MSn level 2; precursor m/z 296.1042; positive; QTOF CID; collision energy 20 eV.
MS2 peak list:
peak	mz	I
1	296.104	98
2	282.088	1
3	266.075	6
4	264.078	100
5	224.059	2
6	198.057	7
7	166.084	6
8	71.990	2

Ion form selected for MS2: [M+H]+. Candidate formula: C11H16F3N3OS. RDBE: 4. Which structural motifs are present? methoxy, piperidine, trifluoromethyl. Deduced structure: COCc1nsc(N2CCCC(CC(F)(F)F)C2)n1.
